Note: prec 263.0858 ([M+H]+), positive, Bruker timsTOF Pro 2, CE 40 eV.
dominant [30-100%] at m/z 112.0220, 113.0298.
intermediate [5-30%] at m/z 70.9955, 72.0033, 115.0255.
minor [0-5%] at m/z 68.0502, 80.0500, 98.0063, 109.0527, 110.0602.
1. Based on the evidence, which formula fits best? C13H14N2O2S
2. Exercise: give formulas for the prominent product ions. 113.0298 C5H7NS+; 112.0220 C5H6NS+
3. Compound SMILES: CC(=O)Nc1ccc(OCc2cnc(C)s2)cc1
4. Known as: N-{4-[(2-methyl-1,3-thiazol-5-yl)methoxy]phenyl}acetamide
